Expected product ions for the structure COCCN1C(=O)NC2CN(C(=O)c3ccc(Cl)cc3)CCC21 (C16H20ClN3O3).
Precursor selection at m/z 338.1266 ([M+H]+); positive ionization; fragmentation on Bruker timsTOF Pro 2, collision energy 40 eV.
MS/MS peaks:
Intense, >30% | 138.995
Moderate, 5-30% | 306.101	111.000
